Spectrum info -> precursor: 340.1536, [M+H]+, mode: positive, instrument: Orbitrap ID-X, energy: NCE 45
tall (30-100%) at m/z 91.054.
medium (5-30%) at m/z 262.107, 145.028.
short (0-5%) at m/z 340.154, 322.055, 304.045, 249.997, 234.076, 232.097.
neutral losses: C6H6 (benzene) to 262.107
formula: C20H21NO4
smiles: CCOC(=O)COc1cccc2c1CCN(Cc1ccccc1)C2=O
